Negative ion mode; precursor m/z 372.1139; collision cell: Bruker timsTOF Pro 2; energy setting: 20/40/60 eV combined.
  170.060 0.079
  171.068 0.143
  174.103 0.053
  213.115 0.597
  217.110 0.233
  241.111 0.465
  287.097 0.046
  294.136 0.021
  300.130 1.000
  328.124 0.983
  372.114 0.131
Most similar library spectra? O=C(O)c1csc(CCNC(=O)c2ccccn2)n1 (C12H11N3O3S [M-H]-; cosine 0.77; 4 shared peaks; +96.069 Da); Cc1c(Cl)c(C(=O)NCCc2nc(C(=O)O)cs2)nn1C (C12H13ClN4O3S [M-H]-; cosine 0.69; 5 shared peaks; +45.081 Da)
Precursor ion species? [M-H]-
What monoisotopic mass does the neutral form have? 373.1209
Empirical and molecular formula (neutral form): C17H19N5O3S
Exercise: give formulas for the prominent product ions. 328.124 C16H18N5OS-; 300.130 C15H18N5S-; 217.110 C11H13N4O-; 213.115 C12H13N4-; 171.068 C9H7N4-
Top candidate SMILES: Cc1cc(C(=O)NCCc2nc(C(=O)O)cs2)c2cnn(C(C)C)c2n1
Compound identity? 2-(2-{[6-methyl-1-(propan-2-yl)-1H-pyrazolo[3,4-b]pyridin-4-yl]formamido}ethyl)-1,3-thiazole-4-carboxylic acid
